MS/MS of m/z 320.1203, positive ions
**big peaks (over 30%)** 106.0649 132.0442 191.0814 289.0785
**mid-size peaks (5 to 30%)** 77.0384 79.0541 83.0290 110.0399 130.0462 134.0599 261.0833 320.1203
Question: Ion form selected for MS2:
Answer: [M+H]+
Question: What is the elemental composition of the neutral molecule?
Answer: C16H15F2N3O2
Question: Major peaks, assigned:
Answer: 289.0785 C15H11F2N2O2+, 261.0833 C14H11F2N2O+, 191.0814 C10H11N2O2+, 132.0442 C8H6NO+, 130.0462 C6H6F2N+, 106.0649 C7H8N+, 79.0541 C6H7+, 77.0384 C6H5+
Question: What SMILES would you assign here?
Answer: c1(CC(=O)NC)ccc(NC(=O)Nc2c(F)cccc2F)cc1
Question: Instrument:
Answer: Orbitrap ID-X, MSn scans merged into one pseudo-MS2
Question: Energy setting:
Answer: merged NCE 20/30/40/60
